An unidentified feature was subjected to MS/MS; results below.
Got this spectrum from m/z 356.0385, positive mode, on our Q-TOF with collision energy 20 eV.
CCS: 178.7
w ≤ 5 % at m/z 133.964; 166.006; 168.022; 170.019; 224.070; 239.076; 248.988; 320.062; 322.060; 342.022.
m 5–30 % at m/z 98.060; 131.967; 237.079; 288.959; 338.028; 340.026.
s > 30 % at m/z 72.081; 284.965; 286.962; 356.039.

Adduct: [M+H]+
Formula: C15H15Cl2N3OS
Smiles: O=C(c1cc(Cl)ccc1NCc1ncc(Cl)s1)N1CCCC1
